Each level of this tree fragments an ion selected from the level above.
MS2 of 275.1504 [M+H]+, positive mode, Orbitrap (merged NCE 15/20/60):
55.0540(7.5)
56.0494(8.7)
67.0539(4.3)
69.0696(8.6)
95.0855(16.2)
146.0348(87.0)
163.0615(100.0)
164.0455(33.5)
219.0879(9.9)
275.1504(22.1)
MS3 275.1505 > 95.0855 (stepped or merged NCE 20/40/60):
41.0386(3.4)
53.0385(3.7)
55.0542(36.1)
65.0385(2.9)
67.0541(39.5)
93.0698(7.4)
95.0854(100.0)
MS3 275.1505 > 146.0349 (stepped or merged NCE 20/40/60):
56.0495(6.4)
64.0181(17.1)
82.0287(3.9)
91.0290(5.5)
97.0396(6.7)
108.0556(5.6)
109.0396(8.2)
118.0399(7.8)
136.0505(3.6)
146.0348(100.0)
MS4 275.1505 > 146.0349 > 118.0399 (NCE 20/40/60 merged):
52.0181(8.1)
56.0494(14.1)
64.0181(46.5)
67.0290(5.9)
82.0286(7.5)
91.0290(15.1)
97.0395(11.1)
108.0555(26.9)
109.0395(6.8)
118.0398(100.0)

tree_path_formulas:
C14H19N4O2+ -(C7H8N4O2)-> C7H11+
C14H19N4O2+ -(C7H15NO)-> C7H4N3O+ -(CO)-> C6H4N3+
Identify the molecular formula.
C14H18N4O2
Structure, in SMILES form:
CC1(C)CC(NC(=O)c2cnn3cccnc23)CCO1
